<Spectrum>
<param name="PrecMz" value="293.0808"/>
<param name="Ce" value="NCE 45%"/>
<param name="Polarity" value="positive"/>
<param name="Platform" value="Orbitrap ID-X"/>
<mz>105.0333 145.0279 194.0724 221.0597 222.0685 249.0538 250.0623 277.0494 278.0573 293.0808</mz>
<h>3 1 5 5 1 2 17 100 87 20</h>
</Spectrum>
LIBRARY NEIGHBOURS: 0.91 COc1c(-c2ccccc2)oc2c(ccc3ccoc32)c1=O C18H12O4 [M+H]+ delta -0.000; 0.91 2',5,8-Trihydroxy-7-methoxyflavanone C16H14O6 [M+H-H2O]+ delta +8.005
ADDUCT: [M+H]+
NEUTRAL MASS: 292.0736
FORMULA: C18H12O4
FRAGMENTS: 278.0573 C17H10O4+, 277.0494 C17H9O4+, 250.0623 C16H10O3+
NEUTRAL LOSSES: CH3 (a methyl radical) to 278.0573
NAME: Karanjin
SMILES: COc1c(-c2ccccc2)oc2c(ccc3occc32)c1=O
REPORTED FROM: Pongamia pinnata, Lonchocarpus heptaphyllus, Millettia pulchra and others
